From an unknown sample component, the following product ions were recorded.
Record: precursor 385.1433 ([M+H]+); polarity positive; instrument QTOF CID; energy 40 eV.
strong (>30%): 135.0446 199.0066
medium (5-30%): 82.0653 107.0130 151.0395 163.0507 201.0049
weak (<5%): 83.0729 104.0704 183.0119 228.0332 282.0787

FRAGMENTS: 228.0332 C9H10NO4S+, 199.0066 C8H7O4S+, 135.0446 C8H7O2+, 107.0130 C6H3O2+, 82.0653 C5H8N+
FORMULA: C17H24N2O6S
GROUPS: carboxylic acid, tertiary amine, sulfonamide, benzene ring, piperidine
SMILES: CCN(CC(=O)O)C1CCN(S(=O)(=O)c2ccc3c(c2)OCCO3)CC1
